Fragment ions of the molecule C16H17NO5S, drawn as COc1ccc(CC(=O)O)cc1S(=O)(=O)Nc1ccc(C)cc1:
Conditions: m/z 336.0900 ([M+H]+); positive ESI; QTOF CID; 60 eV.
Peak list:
#Peak m/z  Relative intensity  assignment
77.0385  29  C6H5+
79.0545  17  C6H7+
94.0655  18  C6H8N+
106.0657  100  C7H8N+
107.0732  41  C7H9N+
110.0407  10
120.0253  6
121.0652  9  C8H9O+
122.0606  6
133.0268  6
140.0313  26
142.0459  4  C7H10OS+
160.0375  40
168.0259  6
188.0326  6
Collision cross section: 170.9
